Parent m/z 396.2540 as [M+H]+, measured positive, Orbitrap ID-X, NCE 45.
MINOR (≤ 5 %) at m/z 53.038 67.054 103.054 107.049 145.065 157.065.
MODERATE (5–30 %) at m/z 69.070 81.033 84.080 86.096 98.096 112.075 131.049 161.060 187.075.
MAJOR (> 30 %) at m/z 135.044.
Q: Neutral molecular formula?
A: C25H33NO3
Q: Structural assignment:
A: C(=CC=CC(=O)N1CCCCC1)CCCCCCC=Cc1ccc2c(c1)OCO2
Q: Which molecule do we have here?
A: Piperchabamide c
Q: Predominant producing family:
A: Piperaceae
